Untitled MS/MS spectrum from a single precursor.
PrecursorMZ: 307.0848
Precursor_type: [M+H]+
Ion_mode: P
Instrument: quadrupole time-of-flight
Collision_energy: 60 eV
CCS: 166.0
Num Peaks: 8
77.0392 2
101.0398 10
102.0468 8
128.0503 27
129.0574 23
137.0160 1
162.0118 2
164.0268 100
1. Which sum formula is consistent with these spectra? C15H15ClN2O3
2. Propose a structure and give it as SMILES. O=C(Cc1c[nH]c2ccc(Cl)cc12)NCC1(C(=O)O)CC1
